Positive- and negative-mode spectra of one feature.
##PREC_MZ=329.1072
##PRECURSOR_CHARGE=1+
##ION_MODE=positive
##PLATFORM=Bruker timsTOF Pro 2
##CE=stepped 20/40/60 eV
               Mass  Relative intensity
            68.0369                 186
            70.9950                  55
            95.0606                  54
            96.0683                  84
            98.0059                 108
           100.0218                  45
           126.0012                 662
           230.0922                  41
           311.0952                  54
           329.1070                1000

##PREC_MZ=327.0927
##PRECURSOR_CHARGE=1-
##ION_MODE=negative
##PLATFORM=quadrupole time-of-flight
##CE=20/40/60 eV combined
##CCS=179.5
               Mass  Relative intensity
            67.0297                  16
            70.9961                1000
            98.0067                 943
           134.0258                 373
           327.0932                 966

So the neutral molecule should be 328.0999 from 329.1072 as [M+H]+, 328.1000 from 327.0927 as [M-H]-.
Candidate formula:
C16H16N4O2S
For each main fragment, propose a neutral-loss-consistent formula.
from the [M-H]- precursor, 134.0258 C7H4NO2-, 98.0067 C4H4NS-
Enter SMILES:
Cc1ncsc1C(=O)Nc1cccc(OCCn2ccnc2)c1
